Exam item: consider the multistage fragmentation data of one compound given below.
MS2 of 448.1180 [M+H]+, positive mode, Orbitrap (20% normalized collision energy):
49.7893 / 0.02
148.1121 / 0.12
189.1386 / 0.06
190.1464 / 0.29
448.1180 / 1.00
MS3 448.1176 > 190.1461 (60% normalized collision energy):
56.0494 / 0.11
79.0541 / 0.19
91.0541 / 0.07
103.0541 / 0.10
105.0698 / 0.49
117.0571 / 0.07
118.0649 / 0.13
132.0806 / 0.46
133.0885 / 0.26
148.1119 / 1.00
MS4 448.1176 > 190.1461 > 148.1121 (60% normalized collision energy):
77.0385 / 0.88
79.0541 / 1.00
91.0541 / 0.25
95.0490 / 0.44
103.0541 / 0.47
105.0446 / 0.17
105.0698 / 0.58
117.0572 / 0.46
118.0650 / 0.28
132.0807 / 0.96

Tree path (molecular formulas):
C21H26N3O2S3+ -(C9H8NO2S3)-> C12H18N2+ -(C2H4N)-> C10H14N+
{"formula": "C21H25N3O2S3", "smiles": "Cc1nc(-c2cc(S(=O)(=O)N3CCN(c4cccc(C)c4C)CC3)c(C)s2)cs1", "name": "1-(2,3-DIMETHYLPHENYL)-4-{[2-METHYL-5-(2-METHYL-1,3-THIAZOL-4-YL)THIOPHEN-3-YL]SULFONYL}PIPERAZINE"}
